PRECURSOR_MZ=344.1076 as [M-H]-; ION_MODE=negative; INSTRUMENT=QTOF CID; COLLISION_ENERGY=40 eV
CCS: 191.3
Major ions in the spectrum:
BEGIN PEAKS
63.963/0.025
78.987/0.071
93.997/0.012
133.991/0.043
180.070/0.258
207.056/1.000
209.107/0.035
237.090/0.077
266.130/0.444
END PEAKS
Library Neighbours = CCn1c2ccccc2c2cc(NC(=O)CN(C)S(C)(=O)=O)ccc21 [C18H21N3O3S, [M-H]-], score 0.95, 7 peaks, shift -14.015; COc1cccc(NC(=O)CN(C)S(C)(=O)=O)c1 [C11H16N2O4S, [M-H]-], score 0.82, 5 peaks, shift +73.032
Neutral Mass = 345.1147
Formula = C17H19N3O3S
Fragments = 266.130 C16H16N3O-, 209.107 C14H13N2-, 207.056 C13H7N2O-, 133.991 C3H4NO3S-, 78.987 CH3O2S-
Rdbe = 10
Smiles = CCn1c2ccccc2c2cc(NC(=O)CNS(C)(=O)=O)ccc21
